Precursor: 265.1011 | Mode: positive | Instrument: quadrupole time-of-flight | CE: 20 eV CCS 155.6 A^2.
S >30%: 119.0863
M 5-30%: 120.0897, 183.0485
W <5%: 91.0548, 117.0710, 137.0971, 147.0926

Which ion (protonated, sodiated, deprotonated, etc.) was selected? [M+H]+
Which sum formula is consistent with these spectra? C13H16N2O2S
Proposed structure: O=S(=O)(c1c(C)cc(C)cc1C)n1ccc(C)n1
